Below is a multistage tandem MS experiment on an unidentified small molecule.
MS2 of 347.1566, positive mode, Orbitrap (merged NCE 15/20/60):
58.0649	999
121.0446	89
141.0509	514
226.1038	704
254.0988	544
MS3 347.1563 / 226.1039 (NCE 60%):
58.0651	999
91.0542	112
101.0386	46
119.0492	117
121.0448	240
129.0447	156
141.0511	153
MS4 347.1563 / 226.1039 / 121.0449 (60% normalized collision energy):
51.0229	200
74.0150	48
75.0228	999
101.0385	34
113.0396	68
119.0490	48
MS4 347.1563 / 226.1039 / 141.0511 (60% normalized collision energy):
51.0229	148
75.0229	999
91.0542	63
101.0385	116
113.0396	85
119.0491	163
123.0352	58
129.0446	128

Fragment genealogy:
C19H21F2N2O2+, minus C7H7NO gives C12H14F2NO+, minus C4H8FNO gives C8H6F+
C19H21F2N2O2+, minus C7H7NO gives C12H14F2NO+, minus C4H7NO gives C8H7F2+
By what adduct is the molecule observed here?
[M+H]+
Top-ranked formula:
C19H20F2N2O2
Give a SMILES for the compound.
c1(C(C)C(=O)NC(C)(C)C(=O)Nc2ccccc2)c(F)cccc1F
